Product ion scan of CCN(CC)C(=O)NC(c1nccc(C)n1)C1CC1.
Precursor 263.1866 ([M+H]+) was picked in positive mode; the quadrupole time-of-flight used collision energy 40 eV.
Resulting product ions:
S, over 30%: 132.0691 [C8H8N2+]; 145.0763 [C9H9N2+]; 147.0925 [C9H11N2+]
M, 5 to 30%: 72.0451 [C3H6NO+]; 100.0757 [C5H10NO+]; 131.0604 [C8H7N2+]
W, up to 5%: 74.0969 [C4H12N+]; 80.0493 [C5H6N+]; 120.0827
CCS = 161.5
